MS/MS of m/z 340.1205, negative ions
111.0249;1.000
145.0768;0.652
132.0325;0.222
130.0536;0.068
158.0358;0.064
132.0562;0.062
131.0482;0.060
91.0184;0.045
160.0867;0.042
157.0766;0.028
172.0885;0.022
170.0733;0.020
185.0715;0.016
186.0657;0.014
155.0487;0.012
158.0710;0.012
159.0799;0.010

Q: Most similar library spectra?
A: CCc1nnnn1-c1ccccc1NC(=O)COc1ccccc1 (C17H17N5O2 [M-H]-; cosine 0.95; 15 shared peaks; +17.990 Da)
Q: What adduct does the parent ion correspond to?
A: [M-H]-
Q: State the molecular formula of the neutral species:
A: C17H16FN5O2
Q: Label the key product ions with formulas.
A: 111.0249 C6H4FO-; 91.0184 C6H3O-
Q: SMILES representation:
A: CCc1nnnn1-c1ccccc1NC(=O)COc1ccccc1F
Q: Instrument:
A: Bruker timsTOF Pro 2
Q: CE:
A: 40 eV
Q: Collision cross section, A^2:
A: 176.5
